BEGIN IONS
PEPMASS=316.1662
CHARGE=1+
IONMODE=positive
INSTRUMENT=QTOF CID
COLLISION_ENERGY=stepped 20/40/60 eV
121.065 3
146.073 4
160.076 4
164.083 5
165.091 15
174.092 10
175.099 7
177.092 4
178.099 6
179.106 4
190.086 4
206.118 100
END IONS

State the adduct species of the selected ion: [M+H]+
Monoisotopic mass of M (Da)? 315.1583
Precursor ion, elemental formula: C17H22N3O3+
Marker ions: 121.065 = methoxybenzyl
Neutral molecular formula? C17H21N3O3
Inferred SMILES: c1(CN2CCc3cc(OC)c(OC)cc3C2)nnc(C2CC2)o1
